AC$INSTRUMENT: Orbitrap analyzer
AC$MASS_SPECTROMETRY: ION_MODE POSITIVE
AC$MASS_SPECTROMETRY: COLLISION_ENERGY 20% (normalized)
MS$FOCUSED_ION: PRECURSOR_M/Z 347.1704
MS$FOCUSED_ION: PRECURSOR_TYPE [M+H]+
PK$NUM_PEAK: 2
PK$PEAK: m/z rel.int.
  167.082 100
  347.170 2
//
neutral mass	346.1641
candidate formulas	C11H23N8O3P (+0.1 ppm), C17H22N4O4 (-2.8 ppm), C10H27FN6O2S2 (+3.0 ppm), C17H28ClFN2S (-4.2 ppm), C17H27FO4S (+5.0 ppm); 28 CHNOPSFCl formulas within 5 ppm
formula	C17H22N4O4
precursor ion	C17H23N4O4+
fragments	167.082 C8H11N2O2+
groups	amide, piperazine, furan, pyrazole
smiles	CCOc1nn(CC)cc1C(=O)N1CCN(C(=O)c2ccco2)CC1
